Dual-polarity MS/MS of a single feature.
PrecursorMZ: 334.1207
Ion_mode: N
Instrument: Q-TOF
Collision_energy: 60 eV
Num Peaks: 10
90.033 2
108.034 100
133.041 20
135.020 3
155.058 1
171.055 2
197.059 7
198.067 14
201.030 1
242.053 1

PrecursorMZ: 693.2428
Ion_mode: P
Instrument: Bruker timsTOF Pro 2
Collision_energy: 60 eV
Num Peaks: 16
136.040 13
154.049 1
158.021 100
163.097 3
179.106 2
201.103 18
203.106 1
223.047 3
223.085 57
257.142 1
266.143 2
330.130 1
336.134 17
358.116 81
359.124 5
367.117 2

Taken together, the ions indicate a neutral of 335.1280 from 334.1207 as [M-H]-; 335.1268 from 693.2428 as [2M+Na]+.
Q: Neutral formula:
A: C19H17N3O3
Q: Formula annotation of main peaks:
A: from the [M-H]- precursor, 198.067 C11H8N3O-; 135.020 C6H3N2O2-; 133.041 C7H5N2O-; 108.034 C5H4N2O-
Q: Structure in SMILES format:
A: Cc1ccc(C(=O)Nc2cccn(Cc3ccccc3)c2=O)c(=O)[nH]1
